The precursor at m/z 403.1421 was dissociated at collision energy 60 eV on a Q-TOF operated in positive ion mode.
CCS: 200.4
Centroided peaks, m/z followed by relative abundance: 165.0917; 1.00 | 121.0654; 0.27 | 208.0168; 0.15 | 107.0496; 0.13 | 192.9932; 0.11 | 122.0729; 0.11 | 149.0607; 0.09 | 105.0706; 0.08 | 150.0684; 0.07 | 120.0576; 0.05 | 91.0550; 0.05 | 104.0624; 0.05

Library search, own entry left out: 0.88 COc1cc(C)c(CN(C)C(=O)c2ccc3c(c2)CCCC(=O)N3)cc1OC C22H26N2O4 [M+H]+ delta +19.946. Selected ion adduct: [M+H]+. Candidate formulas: C21H23ClN2O4 (+0.5 ppm), C16H28F2O5S2 (+0.5 ppm), C19H28ClO5P (-3.6 ppm), C16H20F6N2O3 (-7.4 ppm), C17H25ClFN4O2P (-9.8 ppm); 168 CHNOPSFCl formulas within 10 ppm. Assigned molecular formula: C21H23ClN2O4. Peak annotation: 208.0168 C10H7ClNO2+; 192.9932 C9H4ClNO2+; 165.0917 C10H13O2+; 149.0607 C9H9O2+; 121.0654 C8H9O+; 107.0496 C7H7O+; 105.0706 C8H9+; 91.0550 C7H7+. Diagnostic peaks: 121.0654 = methoxybenzyl; 107.0496 = hydroxybenzyl; 91.0550 = benzyl/tropylium. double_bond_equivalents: 11. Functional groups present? amide, methoxy, benzene ring, indole, aryl chloride. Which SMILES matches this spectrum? COc1cc2c(C(=O)N(C)Cc3cc(OC)c(OC)cc3C)c[nH]c2cc1Cl.
